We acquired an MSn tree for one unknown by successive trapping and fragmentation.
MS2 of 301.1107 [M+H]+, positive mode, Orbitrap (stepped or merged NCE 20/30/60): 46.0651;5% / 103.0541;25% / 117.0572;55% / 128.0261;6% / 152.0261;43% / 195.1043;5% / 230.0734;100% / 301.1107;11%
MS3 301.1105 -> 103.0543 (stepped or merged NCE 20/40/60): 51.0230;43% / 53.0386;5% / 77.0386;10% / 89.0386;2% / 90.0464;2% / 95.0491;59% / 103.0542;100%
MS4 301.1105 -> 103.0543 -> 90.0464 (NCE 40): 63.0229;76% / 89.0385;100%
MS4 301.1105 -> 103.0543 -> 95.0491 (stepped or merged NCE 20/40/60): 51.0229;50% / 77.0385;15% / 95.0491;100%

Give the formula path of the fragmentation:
C17H18ClN2O+ -(C9H11ClN2O)-> C8H7+ -(CH)-> C7H6+
What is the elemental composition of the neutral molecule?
C17H17ClN2O
Output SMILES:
CCN=C1Nc2ccc(Cl)cc2C(C)(c2ccccc2)O1
